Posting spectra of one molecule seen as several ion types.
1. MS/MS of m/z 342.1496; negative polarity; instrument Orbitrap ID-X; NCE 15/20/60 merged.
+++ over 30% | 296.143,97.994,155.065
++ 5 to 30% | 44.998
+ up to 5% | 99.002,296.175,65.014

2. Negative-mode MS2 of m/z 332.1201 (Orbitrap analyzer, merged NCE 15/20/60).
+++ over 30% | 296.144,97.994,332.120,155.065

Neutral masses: 297.1514 from 342.1496 as [M+HCOO]-, 297.1507 from 332.1201 as [M+Cl]-.
- Elemental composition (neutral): C14H23N3O2S
- Identify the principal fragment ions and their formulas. from the [M+HCOO]- precursor, 296.143 C14H22N3O2S-, 155.065 C7H11N2S-, 99.002 C3H3N2S-, 97.994 C3H2N2S-
- Best-matching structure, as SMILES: CC(C)(C)c1cnc(NC(=O)NC2CC(O)C2(C)C)s1
